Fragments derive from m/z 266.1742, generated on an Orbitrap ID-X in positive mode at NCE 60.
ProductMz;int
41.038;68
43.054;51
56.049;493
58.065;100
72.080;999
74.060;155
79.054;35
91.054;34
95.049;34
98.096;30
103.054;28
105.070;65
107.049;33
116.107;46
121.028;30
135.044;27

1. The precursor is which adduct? [M+H]+
2. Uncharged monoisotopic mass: 265.1678
3. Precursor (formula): C15H24NO3+
4. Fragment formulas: 74.060 C3H8NO+; 72.080 C4H10N+; 58.065 C3H8N+; 56.049 C3H6N+; 41.038 C3H5+
5. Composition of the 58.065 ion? C3H8N+
6. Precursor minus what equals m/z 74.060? C12H16O2
7. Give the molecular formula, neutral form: C15H23NO3
8. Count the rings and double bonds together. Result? 5
9. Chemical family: Phenol ethers
10. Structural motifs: alcohol, secondary amine, benzene ring
11. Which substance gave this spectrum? oxprenolol
12. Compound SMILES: C=CCOc1ccccc1OCC(O)CNC(C)C
